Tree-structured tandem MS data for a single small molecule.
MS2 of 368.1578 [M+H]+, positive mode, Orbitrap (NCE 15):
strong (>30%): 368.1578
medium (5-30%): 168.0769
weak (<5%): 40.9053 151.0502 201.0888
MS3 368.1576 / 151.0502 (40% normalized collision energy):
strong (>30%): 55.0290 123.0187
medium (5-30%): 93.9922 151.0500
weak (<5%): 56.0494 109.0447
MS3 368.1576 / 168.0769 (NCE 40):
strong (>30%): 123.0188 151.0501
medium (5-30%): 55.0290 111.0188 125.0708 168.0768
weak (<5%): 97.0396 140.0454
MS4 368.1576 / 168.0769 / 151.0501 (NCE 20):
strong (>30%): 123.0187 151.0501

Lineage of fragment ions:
C18H21F3N3O2+, minus C11H14F3N gives C7H7N2O2+
C18H21F3N3O2+, minus C11H11F3 gives C7H10N3O2+, minus H3N gives C7H7N2O2+
Formula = C18H20F3N3O2
Smiles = CC(C)C(NC(=O)c1cnn2c1OCCC2)c1cccc(C(F)(F)F)c1
